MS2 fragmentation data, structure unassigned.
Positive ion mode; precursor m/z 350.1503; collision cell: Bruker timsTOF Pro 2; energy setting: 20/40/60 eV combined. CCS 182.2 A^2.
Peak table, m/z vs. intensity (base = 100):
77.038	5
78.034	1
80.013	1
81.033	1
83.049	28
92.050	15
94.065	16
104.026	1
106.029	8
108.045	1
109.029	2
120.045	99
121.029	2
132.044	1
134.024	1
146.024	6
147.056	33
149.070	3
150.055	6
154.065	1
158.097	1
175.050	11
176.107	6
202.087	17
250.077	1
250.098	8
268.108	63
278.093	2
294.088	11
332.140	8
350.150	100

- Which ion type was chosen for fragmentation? [M+H]+
- Any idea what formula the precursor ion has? C20H20N3O3+
- Write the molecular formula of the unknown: C20H19N3O3
- Present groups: amide; benzene ring
- In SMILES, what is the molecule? Cc1nc2cc(NC(=O)c3ccc(NC(=O)C4CC4C)cc3)ccc2o1
